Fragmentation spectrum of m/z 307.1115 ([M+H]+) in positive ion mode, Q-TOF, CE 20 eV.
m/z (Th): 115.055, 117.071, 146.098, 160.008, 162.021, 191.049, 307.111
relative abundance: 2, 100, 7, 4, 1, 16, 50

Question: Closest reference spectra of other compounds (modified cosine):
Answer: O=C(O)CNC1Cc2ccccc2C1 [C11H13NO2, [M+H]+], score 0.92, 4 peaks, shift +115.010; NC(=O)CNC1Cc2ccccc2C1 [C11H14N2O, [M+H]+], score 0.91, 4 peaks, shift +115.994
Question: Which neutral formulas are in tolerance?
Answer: C15H18N2O3S (+1.3 ppm), C11H22F3O2PS (+3.9 ppm), C11H17F2N4O2P (-4.9 ppm); 51 CHNOPSFCl formulas within 10 ppm
Question: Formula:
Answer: C15H18N2O3S
Question: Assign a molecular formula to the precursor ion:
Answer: C15H19N2O3S+
Question: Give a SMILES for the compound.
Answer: Cc1noc(C)c1S(=O)(=O)N(C)C1Cc2ccccc2C1
